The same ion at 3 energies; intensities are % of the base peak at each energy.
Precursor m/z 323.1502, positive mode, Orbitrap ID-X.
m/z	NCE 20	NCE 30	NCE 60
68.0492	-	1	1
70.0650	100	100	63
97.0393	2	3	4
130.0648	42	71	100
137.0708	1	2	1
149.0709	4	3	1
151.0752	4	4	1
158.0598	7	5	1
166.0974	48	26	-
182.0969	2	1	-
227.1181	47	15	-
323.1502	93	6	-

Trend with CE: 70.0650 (C4H8N+) dominant early, 130.0648 (C9H8N+) dominant late.
adduct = [M+H]+
fragments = 227.1181 C14H15N2O+; 166.0974 C8H12N3O+; 130.0648 C9H8N+; 70.0650 C4H8N+
formula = C18H18N4O2
smiles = O=C(Cc1c[nH]c2ccccc12)N1CCC(Oc2cnccn2)C1
